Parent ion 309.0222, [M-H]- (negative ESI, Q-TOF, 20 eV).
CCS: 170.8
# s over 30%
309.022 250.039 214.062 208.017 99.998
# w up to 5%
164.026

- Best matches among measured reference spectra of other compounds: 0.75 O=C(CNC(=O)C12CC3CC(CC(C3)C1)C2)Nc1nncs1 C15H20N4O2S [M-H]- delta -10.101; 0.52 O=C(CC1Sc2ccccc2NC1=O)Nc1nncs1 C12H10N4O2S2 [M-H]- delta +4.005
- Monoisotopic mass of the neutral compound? 310.0291
- What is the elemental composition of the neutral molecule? C12H11ClN4O2S
- State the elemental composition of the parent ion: C12H10ClN4O2S-
- What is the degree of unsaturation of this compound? 9
- In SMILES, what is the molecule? c1(Cl)ccccc1C(=O)NC(C)C(=O)Nc1nncs1
- What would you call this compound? 2-[(2-chlorophenyl)formamido]-N-(1,3,4-thiadiazol-2-yl)propanamide
